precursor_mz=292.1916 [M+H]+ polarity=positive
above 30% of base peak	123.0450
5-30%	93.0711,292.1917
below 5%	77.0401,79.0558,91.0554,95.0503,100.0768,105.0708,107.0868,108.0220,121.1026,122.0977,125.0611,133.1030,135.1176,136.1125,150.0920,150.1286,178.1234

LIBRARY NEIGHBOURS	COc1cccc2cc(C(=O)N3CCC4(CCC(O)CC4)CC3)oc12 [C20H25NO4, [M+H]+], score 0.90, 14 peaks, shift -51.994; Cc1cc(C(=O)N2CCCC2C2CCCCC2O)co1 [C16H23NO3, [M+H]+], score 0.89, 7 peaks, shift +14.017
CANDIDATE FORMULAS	C14H26FNO4 (-0.9 ppm), C17H25NO3 (+3.0 ppm), C15H22FN5 (-5.5 ppm); 10 CHNOPSFCl formulas within 10 ppm
FORMULA	C17H25NO3
PRECURSOR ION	C17H26NO3+
FRAGMENTS	123.0450 C7H7O2+, 107.0868 C8H11+, 93.0711 C7H9+
GROUPS	amide, alcohol, piperidine, furan
SMILES	CCc1occc1C(=O)N1CCC2(CCC(O)CC2)CC1
NAME	3-(2-ethylfuran-3-carbonyl)-3-azaspiro[5.5]undecan-9-ol
INSTRUMENT	Bruker timsTOF Pro 2
COLLISION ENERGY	40 eV
CCS	172.1
